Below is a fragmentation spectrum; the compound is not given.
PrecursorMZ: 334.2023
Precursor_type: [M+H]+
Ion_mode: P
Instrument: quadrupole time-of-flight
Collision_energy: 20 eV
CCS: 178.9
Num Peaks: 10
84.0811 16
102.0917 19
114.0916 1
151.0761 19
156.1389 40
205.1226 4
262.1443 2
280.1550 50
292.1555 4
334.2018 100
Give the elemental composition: C19H27NO4
Inferred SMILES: COc1cccc(OC)c1CC(=O)N1CCCC(OCC2CC2)C1
